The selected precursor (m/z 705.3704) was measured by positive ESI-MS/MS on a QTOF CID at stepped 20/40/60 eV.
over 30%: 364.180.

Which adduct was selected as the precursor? [2M+Na]+
So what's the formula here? C20H24FN3O
Q: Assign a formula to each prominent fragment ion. 364.180 C20H24FN3NaO+
